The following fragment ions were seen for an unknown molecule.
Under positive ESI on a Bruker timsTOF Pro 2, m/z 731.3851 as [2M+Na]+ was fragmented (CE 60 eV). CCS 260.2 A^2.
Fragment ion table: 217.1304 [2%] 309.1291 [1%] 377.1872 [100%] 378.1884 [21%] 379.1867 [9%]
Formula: C18H30N2O3S
Groups: amide, sulfone, tertiary amine
Smiles: CC(C1CC1)N(C(=O)CN1CCC2(CCC2)S(=O)(=O)CC1)C1CC1
Name: N-cyclopropyl-N-(1-cyclopropylethyl)-2-{5,5-dioxo-5lambda6-thia-8-azaspiro[3.6]decan-8-yl}acetamide
